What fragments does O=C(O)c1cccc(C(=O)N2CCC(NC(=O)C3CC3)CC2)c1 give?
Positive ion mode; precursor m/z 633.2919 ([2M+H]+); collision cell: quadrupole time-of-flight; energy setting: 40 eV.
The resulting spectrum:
149.025=27
231.113=105
232.098=67
249.123=280
299.140=208
317.150=1000
